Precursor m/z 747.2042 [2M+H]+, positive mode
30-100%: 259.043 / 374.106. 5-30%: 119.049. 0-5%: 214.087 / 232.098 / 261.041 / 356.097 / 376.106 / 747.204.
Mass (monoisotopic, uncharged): 373.0984
Chemical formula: C19H19NO5S
Which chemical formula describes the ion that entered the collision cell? C38H39N2O10S2+
Assign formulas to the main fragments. 374.106 C19H20NO5S+, 259.043 C14H11O3S+, 119.049 C8H7O+
How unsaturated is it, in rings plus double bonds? 11
Molecular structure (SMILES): O=C(O)C1CCN(C(=O)c2cccc(CS(=O)(=O)c3ccccc3)c2)C1
Instrument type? Bruker timsTOF Pro 2
Which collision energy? 20/40/60 eV combined
Collision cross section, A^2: 259.4
